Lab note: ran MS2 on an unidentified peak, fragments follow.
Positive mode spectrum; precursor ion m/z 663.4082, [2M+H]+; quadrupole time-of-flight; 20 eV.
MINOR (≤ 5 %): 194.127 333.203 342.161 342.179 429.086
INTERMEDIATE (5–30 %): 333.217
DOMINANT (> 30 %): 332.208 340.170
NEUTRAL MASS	331.2008
PRECURSOR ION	C34H51N10O4+
FRAGMENTS	332.208 C17H26N5O2+
FORMULA	C17H25N5O2
RDBE	8
GROUPS	urea, pyridine, pyrazole
SMILES	CCOc1ncccc1NC(=O)NC(C)Cc1c(C)nn(C)c1C
